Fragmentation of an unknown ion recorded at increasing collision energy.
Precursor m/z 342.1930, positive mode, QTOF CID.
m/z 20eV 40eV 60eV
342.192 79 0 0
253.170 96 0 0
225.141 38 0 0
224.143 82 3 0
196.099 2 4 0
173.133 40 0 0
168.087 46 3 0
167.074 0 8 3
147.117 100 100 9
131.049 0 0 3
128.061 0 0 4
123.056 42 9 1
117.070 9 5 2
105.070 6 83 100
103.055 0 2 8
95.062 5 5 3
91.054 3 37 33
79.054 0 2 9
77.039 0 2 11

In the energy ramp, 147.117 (C11H15+) starts as the base peak and 105.070 (C8H9+) ends as it.
Adduct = [M+H]+
Fragments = 168.087 C6H10N5O+; 147.117 C11H15+; 105.070 C8H9+; 91.054 C7H7+; 77.039 C6H5+
Formula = C18H23N5O2
Smiles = CC(C)Cc1ccc(CC(=O)N2CC(n3cc(C(N)=O)nn3)C2)cc1
